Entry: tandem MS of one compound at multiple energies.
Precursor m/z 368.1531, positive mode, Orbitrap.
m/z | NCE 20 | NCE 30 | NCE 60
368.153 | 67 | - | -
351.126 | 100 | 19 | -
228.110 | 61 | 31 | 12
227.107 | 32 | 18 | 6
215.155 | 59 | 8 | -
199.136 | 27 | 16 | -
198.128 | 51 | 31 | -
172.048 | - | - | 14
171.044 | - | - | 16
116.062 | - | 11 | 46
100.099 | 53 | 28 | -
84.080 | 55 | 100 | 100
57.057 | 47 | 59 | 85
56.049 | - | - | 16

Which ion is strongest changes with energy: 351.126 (C21H20ClN2O+) at the low end, 84.080 (C5H10N+) at the high end.
- Which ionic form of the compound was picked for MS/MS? [M+H]+
- Main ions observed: 351.126 C21H20ClN2O+; 215.155 C14H19N2+; 199.136 C14H17N+; 198.128 C14H16N+; 116.062 C9H8+; 100.099 C5H12N2+; 84.080 C5H10N+; 57.057 C3H7N+
- Elemental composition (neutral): C21H22ClN3O
- In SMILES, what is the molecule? N#Cc1ccc(OC2c3ccccc3CC2N2CCCC(N)C2)c(Cl)c1
